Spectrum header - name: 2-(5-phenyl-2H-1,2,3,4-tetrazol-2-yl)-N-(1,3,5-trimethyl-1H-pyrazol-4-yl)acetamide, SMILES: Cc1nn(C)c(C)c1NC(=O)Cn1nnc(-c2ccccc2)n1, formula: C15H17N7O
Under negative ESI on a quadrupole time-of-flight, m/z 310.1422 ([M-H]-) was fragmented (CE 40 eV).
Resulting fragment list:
S (above 30% of base peak): m/z 117.045	145.052 [C7H5N4-]
M (5-30%): m/z 102.035	102.041	104.051
Ion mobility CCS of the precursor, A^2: 181.7
